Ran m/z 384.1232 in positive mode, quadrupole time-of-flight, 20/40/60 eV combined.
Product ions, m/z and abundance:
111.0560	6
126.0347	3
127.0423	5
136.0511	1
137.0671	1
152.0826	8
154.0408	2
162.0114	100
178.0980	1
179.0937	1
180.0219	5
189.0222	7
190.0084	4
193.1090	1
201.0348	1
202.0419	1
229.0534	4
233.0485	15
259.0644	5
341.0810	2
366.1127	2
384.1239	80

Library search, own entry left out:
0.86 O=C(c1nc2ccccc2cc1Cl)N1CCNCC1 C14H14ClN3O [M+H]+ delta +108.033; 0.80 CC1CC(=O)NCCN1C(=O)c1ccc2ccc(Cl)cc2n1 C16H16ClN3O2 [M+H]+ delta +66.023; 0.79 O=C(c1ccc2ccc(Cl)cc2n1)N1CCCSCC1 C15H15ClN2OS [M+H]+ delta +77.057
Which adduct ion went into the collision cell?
[M+H]+
Give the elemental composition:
C19H18ClN5O2
Formula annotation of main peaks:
233.0485 C12H10ClN2O+, 162.0114 C9H5ClN+, 152.0826 C7H10N3O+
Annotation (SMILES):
COc1cc(N2CCN(C(=O)c3cc(Cl)c4ccccc4n3)CC2)ncn1
Which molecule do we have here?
4-chloro-2-[4-(6-methoxypyrimidin-4-yl)piperazine-1-carbonyl]quinoline
